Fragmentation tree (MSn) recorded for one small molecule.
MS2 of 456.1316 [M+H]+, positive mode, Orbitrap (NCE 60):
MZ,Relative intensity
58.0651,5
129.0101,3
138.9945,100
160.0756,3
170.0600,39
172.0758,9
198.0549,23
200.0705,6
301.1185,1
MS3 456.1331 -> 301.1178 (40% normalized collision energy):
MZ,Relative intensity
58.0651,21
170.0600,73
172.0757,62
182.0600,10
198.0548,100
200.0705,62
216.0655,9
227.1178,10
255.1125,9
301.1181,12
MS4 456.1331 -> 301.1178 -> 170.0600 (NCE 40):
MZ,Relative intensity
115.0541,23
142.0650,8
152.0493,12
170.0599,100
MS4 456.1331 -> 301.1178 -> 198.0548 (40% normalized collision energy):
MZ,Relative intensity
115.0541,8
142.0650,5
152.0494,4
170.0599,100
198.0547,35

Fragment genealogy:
C23H23ClN3O5+ -(C7H6ClNO)-> C16H17N2O4+ -(C5H9NO3)-> C11H8NO+
C23H23ClN3O5+ -(C7H6ClNO)-> C16H17N2O4+ -(C4H9NO2)-> C12H8NO2+
Formula: C23H22ClN3O5
Smiles: CCC(NC(=O)C(Cc1cc(=O)[nH]c2ccccc12)NC(=O)c1ccc(Cl)cc1)C(=O)O
